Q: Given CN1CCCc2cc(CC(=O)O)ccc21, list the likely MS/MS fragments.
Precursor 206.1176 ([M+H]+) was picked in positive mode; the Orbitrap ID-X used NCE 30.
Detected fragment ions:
    206.1175 : 15
    188.1069 : 100
    170.0964 : 34
    160.0756 : 4
    155.0728 : 7
    146.0963 : 5
